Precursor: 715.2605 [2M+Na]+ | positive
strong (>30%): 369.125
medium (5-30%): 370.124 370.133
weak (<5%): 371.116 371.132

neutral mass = 346.1351
formula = C18H22N2O3S
instrument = Bruker timsTOF Pro 2
collision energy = 40 eV
ccs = 273.2
